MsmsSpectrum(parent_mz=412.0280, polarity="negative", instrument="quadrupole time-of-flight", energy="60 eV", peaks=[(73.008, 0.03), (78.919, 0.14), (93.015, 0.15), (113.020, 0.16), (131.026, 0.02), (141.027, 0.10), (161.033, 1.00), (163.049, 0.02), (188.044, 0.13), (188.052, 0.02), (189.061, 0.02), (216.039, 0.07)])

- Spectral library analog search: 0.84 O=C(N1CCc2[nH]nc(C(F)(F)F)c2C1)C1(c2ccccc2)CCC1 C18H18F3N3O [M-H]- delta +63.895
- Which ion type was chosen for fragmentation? [M-H]-
- Formula: C17H15BrF3N3O
- Report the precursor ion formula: C17H14BrF3N3O-
- Assign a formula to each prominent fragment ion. 216.039 C8H5F3N3O-, 188.044 C7H5F3N3-, 161.033 C6H4F3N2-, 141.027 C6H3F2N2-, 78.919 Br-
- Assigned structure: O=C(N1CCc2[nH]nc(C(F)(F)F)c2C1)C1(c2ccc(Br)cc2)CC1
